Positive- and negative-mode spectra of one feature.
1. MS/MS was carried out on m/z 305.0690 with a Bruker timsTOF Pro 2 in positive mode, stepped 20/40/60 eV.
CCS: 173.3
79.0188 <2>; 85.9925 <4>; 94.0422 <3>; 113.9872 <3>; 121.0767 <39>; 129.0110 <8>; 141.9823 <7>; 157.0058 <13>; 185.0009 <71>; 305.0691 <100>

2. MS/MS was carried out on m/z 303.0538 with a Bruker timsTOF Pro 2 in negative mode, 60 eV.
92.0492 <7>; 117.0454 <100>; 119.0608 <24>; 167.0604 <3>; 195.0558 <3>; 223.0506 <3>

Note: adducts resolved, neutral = 304.0617 from 305.0690 as [M+H]+, 304.0611 from 303.0538 as [M-H]-.
- Chemical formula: C15H13ClN2O3
- Can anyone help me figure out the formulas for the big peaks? from the [M+H]+ precursor, 185.0009 C8H6ClO3+, 157.0058 C7H6ClO2+, 141.9823 C6H3ClO2+, 129.0110 C6H6ClO+, 121.0767 C7H9N2+
- Top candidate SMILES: COc1cc(C(=O)N2CCc3cnccc32)cc(Cl)c1O
- Name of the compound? 2-chloro-6-methoxy-4-{1H,2H,3H-pyrrolo[3,2-c]pyridine-1-carbonyl}phenol
